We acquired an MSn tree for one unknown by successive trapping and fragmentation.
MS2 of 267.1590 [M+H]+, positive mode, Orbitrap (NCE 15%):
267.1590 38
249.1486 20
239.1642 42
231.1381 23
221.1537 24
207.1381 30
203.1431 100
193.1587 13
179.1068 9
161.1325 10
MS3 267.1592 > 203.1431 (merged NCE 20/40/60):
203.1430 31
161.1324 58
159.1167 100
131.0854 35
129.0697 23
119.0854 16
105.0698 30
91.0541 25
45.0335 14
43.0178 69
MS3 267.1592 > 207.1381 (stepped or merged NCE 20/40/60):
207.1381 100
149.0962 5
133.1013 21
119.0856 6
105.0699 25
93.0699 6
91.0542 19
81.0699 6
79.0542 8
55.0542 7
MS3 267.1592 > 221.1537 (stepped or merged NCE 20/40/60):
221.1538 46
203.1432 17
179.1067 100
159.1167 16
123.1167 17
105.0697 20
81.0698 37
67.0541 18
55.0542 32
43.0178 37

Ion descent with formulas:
C15H23O4+ -(CH4O3)-> C14H19O+
C15H23O4+ -(C2H4O2)-> C13H19O2+
C15H23O4+ -(CH2O2)-> C14H21O2+
FORMULA	C15H22O4
NP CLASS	Terpenoids / Sesquiterpenoids
SMILES	CC1CCC2C(C)C(=O)OC3OC4(C)CCC1C32O4
NAME	Deoxyartemisinin
MAIN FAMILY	Asteraceae
